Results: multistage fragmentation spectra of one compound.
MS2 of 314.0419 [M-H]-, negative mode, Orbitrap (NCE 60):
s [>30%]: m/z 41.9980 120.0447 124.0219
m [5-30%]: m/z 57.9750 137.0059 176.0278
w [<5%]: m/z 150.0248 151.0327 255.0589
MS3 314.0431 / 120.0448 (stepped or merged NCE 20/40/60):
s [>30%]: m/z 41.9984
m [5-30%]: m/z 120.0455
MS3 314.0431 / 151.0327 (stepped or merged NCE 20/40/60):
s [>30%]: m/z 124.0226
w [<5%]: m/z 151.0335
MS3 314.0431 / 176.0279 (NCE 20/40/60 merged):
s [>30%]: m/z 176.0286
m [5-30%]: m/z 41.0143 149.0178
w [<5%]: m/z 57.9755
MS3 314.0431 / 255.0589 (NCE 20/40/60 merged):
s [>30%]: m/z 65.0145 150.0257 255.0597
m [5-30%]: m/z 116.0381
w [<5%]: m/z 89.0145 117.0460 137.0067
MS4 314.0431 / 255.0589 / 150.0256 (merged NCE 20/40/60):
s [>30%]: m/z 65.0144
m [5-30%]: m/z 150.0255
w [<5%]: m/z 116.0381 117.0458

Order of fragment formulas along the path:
C15H12N3OS2-, minus C8H6N2S2 gives C7H6NO-
C15H12N3OS2-, minus C8H5NOS gives C7H7N2S-
C15H12N3OS2-, minus CHNS gives C14H11N2OS-, minus C7H5O gives C7H6N2S-
Formula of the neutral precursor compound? C15H13N3OS2. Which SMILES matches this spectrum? Cc1sc(NC(=S)NC(=O)c2ccccc2)c(C#N)c1C.
